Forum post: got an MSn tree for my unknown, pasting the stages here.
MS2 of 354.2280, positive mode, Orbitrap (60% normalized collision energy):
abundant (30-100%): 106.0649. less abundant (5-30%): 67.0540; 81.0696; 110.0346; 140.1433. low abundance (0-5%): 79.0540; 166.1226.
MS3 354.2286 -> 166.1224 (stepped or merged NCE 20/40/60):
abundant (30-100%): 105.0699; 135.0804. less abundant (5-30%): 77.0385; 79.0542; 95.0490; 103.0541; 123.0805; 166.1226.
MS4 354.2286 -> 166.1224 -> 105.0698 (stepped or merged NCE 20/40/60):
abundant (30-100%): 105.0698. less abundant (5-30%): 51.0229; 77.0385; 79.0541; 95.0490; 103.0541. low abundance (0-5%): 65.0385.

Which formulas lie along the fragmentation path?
C20H28N5O+ -(C10H12N4)-> C10H16NO+ -(C2H7NO)-> C8H9+
Q: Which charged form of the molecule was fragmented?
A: [M+H]+
Q: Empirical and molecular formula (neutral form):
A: C20H27N5O
Q: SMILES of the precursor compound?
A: CC1CCN(C(=O)Nc2ccn(CCc3ccncc3)n2)CC12CCC2
